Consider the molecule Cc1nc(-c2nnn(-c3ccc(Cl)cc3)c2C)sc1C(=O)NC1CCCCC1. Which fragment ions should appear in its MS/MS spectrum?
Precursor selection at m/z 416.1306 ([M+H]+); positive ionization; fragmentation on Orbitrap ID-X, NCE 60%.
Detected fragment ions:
**30-100%** 100.0213 [C4H6NS+], 164.0258, 207.9980, 228.0713
**5-30%** 55.0541 [C4H7+], 73.0104, 112.0213, 143.0271 [C5H7N2OS+], 156.0678, 190.0290, 191.0367, 227.0635, 263.0399, 270.0690, 271.0771, 306.0459
